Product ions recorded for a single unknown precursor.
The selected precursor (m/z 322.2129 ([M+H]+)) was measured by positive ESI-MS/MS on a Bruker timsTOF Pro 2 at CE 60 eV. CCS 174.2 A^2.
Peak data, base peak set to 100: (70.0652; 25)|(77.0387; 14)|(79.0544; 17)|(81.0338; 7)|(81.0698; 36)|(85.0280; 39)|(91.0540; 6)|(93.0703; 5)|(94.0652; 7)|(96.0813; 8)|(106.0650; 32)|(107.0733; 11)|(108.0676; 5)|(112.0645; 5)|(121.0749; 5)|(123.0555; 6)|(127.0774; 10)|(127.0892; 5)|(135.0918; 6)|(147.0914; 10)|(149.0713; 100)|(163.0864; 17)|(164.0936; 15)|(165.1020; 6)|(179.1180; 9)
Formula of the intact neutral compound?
C17H27N3O3
In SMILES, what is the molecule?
COc1c(C2CCCN2C(=O)CCC2CCCO2)c(C)nn1C
